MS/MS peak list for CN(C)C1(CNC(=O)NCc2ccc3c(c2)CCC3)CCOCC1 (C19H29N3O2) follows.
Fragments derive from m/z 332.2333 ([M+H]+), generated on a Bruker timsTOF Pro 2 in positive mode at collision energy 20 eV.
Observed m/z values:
332.234 = 100 (C19H30N3O2+), 287.176 = 89 (C17H23N2O2+), 114.092 = 11 (C6H12NO+), 185.129 = 9 (C9H17N2O2+), 159.150 = 8 (C8H19N2O+), 257.166 = 6 (C16H21N2O+), 131.086 = 4 (C10H11+), 97.065 = 4 (C6H9O+)
